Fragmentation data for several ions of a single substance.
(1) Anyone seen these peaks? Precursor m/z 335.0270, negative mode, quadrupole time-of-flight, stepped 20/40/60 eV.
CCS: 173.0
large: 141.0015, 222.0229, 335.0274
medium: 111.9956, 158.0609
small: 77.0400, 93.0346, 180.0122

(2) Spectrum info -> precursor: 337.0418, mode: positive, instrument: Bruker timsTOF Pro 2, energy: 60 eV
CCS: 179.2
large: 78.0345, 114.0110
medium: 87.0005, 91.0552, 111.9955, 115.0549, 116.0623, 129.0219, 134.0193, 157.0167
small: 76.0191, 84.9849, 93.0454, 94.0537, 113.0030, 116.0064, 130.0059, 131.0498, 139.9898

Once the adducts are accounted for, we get 336.0343 from 335.0270 as [M-H]-, 336.0345 from 337.0418 as [M+H]+.
Q: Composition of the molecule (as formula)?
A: C15H13ClN2O3S
Q: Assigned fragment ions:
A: from the [M-H]- precursor, 222.0229 C10H8NO3S-; 158.0609 C10H8NO-; 141.0015 C6H5O2S-; 111.9956 C5H3ClN-; 77.0400 C6H5-
Q: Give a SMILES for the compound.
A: c1nccc(C(=O)NC2CCS(=O)(=O)c3ccccc32)c1Cl
